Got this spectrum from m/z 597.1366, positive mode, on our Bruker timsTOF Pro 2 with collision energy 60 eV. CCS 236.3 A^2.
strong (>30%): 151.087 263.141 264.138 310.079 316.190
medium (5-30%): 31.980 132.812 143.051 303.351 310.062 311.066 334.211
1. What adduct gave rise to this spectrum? [2M+Na]+
2. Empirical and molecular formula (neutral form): C14H13N3O2S
3. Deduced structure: COc1cccc(NC(=O)Cc2cn3ccsc3n2)c1
